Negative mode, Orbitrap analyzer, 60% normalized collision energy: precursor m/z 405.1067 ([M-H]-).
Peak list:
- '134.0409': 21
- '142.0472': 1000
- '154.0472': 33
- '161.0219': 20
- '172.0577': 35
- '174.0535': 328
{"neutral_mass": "406.1140", "formula": "C20H17F3N2O4", "groups": "amide, phenol, methoxy, benzene ring, pyridine, trifluoromethyl", "smiles": "COc1cccc2c1c(O)c(C(=O)N(C)c1ccc(C(F)(F)F)cc1)c(=O)n2C", "name": "Tasquinimod"}
